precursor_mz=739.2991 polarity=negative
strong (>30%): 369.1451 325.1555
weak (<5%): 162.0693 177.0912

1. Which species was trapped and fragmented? [2M-H]-
2. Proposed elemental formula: C20H22N2O5
3. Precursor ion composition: C40H43N4O10-
4. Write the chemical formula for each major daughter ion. 369.1451 C20H21N2O5-, 325.1555 C19H21N2O3-
5. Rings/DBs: 11
6. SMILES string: COc1cc2c(cc1OC)C(CC(=O)O)N(C(=O)c1cccc(C)n1)CC2
7. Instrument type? Bruker timsTOF Pro 2
8. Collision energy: 40 eV
9. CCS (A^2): 262.9
